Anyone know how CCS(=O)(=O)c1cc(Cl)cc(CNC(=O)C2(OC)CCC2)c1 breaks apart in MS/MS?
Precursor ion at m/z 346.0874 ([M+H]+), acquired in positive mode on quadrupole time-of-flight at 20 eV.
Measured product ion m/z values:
85.066: 220, 113.061: 83, 217.009: 144, 314.062: 999, 346.087: 38
Collision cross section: 184.1
